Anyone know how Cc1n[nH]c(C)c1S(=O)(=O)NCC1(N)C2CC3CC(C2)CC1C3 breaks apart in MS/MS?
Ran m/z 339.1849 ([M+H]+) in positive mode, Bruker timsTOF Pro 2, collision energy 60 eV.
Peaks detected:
> 30 %: 164.144 [C11H18N+], 159.023 | 5–30 %: 119.086 [C9H11+], 91.055, 147.117 [C11H15+], 105.070 [C8H9+], 163.136 [C11H17N+], 95.061 [C5H7N2+], 162.128 [C11H16N+], 111.056, 161.039, 97.076 [C5H9N2+]
Ion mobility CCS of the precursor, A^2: 181.3
